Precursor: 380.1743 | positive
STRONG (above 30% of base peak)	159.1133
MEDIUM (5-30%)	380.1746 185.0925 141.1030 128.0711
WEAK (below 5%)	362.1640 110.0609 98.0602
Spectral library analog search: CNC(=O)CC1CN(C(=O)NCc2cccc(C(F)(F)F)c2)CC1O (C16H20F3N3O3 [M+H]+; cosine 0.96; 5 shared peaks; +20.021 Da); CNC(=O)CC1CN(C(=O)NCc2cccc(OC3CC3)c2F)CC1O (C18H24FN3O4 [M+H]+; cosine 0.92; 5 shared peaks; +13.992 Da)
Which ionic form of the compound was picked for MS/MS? [M+H]+
Chemical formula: C19H26ClN3O3
Exercise: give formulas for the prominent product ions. 362.1640 C19H25ClN3O2+, 185.0925 C8H13N2O3+, 159.1133 C7H15N2O2+, 141.1030 C7H13N2O+, 128.0711 C6H10NO2+
Functional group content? amide; alcohol; urea; benzene ring; pyrrolidine; aryl chloride
Translate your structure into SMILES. CNC(=O)CC1CN(C(=O)NCC2CC(c3ccc(Cl)cc3)C2)CC1O
Instrument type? Bruker timsTOF Pro 2
Energy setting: 20 eV
Collision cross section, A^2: 200.0
